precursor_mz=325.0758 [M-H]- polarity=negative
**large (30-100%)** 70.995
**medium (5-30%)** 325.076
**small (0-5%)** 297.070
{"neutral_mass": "326.0837", "formula": "C16H14N4O2S", "rdbe": "12", "groups": "amide; benzene ring; pyridine", "smiles": "Cc1nnsc1C(=O)NCc1cccc(Oc2ccccn2)c1", "instrument": "Orbitrap ID-X", "collision_energy": "merged NCE 15/20/60"}
